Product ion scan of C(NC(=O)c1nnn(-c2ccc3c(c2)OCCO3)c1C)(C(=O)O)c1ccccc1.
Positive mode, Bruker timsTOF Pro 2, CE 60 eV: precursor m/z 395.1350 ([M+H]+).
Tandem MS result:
MZ: 77.0390,79.0550,104.0501,116.0504,132.0451,134.0608,135.0447,160.0406,162.0558,176.0706,188.0353,188.0715
Abund: 78,109,90,77,219,111,90,999,227,197,136,214
annotation: C6H5+,C6H7+,C7H6N+,C8H6N+,C8H6NO+,C8H8NO+,C8H7O2+,C9H6NO2+,C9H8NO2+,-,-,-
